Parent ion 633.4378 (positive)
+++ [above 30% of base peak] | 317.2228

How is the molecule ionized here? [2M+H]+. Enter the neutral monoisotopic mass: 316.2151. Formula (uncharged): C19H28N2O2. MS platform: Bruker timsTOF Pro 2. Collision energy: 20 eV. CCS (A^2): 265.7.
